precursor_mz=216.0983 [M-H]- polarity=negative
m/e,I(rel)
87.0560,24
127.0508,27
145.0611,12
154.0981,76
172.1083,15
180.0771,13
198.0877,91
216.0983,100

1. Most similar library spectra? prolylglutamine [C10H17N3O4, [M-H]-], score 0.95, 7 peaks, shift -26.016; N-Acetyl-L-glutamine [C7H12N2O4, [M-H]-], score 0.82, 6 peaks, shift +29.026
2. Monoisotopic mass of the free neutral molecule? 217.1063
3. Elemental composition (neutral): C8H15N3O4
4. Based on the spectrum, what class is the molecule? Organic acids and derivatives > Carboxylic acids and derivatives > Amino acids, peptides, and analogues
5. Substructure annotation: carboxylic acid, amide, primary amine
6. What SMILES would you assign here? NC(=O)CCC(NC(=O)C(C)N)C(=O)O
7. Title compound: l-Alanyl-l-glutamine
8. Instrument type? Orbitrap ID-X
9. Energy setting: 20% (normalized)
